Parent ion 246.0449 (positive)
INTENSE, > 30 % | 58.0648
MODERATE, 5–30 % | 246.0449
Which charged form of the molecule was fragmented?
[M+H]+
Proposed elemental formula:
C11H13Cl2NO
Product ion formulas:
58.0648 C3H8N+
Best-matching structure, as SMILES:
CN(C)CCC(=O)c1ccc(Cl)c(Cl)c1
Instrument:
Orbitrap ID-X
Collision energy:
NCE 15%
